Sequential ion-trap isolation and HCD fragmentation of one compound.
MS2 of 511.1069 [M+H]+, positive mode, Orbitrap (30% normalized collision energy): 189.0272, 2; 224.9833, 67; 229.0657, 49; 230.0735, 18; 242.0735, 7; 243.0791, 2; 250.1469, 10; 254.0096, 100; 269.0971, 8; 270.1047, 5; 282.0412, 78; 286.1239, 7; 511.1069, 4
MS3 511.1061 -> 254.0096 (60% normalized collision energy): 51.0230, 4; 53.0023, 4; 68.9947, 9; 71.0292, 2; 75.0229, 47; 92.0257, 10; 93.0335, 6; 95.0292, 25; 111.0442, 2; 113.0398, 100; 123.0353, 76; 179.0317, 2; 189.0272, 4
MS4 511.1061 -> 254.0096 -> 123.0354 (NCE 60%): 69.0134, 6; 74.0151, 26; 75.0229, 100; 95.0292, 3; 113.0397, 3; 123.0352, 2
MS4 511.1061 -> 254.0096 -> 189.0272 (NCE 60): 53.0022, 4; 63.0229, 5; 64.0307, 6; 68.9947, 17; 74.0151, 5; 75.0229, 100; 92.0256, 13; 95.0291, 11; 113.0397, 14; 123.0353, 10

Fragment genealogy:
C24H23ClF3N2O3S+ -(C16H16ClN)-> C8H7F3NO3S+
Which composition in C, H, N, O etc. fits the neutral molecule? C24H22ClF3N2O3S
Which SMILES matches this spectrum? O=S(=O)(NCCCN1c2ccccc2CCc2ccc(Cl)cc21)c1ccc(OC(F)(F)F)cc1
What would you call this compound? RTC-5
